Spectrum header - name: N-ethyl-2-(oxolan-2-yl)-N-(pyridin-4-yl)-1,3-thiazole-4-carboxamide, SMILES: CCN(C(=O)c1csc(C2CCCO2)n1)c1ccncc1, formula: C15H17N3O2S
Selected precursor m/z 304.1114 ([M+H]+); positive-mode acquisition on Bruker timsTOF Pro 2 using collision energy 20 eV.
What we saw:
strong (>30%): 209.075
medium (5-30%): 181.043 211.071 304.112
weak (<5%): 182.027
CCS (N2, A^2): 173.5
